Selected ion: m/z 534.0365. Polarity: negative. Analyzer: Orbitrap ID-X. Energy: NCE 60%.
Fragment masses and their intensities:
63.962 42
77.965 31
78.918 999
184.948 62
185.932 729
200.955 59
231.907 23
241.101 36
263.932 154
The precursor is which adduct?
[M-H]-
Predicted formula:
C27H22BrNO4S
Proposed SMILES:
COc1ccc(Br)cc1S(=O)(=O)NC(=O)C=Cc1ccccc1Cc1ccc2ccccc2c1
